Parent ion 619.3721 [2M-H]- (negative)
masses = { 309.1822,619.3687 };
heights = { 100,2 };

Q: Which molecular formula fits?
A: C16H26N2O4
Q: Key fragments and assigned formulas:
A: 309.1822 C16H25N2O4-
Q: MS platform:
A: Bruker timsTOF Pro 2
Q: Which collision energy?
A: 20 eV
Q: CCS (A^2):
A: 247.5
